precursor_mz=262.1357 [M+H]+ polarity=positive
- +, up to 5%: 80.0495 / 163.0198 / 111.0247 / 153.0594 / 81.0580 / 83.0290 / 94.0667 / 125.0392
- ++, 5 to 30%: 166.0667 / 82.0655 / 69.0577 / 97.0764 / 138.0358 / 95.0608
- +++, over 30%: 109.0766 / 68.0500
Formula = C14H16FN3O
Fragments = 166.0667 C9H9FNO+; 138.0358 C7H5FNO+; 97.0764 C5H9N2+
Rdbe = 8
Groups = aniline nitrogen; benzene ring; pyrazole; aryl fluoride
Smiles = Cc1nn(C)cc1CN1CCOc2cc(F)ccc21
Name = 4-[(1,3-dimethyl-1H-pyrazol-4-yl)methyl]-7-fluoro-3,4-dihydro-2H-1,4-benzoxazine
Instrument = Bruker timsTOF Pro 2
Collision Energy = 40 eV
Ccs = 161.9
